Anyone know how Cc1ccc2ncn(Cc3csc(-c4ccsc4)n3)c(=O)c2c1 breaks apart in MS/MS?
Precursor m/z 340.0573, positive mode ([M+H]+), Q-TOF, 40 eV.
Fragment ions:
179.994	999	C8H6NS2+
70.996	169
110.006	168
152.983	66
